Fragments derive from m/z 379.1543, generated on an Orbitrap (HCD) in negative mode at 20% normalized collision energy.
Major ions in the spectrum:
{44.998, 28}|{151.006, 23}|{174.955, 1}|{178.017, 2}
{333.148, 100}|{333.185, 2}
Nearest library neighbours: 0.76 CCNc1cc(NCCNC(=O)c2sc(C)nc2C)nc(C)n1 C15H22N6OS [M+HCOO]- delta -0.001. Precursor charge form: [M+HCOO]-. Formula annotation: C17H23ClN4O. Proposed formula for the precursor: C18H24ClN4O3-. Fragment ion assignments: 333.148 C17H22ClN4O-. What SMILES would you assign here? CC(C)(C)CC(C)(C)NC(=O)c1cc(-n2cnnc2)ccc1Cl. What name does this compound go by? 2-chloro-N-(1,1,3,3-tetramethylbutyl)-5-(4H-1,2,4-triazol-4-yl)benzamide.
